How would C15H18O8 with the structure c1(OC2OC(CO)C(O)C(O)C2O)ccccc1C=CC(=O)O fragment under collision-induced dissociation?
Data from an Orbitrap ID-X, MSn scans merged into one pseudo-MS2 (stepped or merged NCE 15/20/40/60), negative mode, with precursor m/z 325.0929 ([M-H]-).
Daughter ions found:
m/z	Relative intensity	ion
65.040	4	C5H5-
91.055	3	C7H7-
93.035	10	C6H5O-
117.035	9	C8H5O-
119.050	100	C8H7O-
163.040	31	C9H7O3-
